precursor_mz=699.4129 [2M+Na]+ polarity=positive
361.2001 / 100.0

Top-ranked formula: C20H26N4O. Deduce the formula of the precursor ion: C40H52N8NaO2+. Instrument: Bruker timsTOF Pro 2. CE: 40 eV. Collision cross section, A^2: 258.0.
